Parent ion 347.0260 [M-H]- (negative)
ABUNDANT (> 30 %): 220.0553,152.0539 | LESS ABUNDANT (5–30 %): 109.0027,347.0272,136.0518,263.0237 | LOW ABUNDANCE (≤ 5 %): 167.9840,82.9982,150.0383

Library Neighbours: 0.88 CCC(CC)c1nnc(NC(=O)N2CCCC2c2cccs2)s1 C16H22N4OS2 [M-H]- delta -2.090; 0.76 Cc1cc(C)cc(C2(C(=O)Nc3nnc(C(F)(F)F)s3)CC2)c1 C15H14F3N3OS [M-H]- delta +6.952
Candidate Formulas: C12H11F3N4OS2 (+1.8 ppm), C11H16ClF2O6P (-2.4 ppm), C10H18Cl2N2O5S (+5.5 ppm), C10H11ClFN6O3P (+8.6 ppm); 134 CHNOPSFCl formulas within 10 ppm
Formula: C12H11F3N4OS2
Rdbe: 8
Smiles: O=C(Nc1nnc(C(F)(F)F)s1)N1CCCC1c1cccs1
Instrument: Bruker timsTOF Pro 2
Collision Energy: 40 eV
Ccs: 174.7
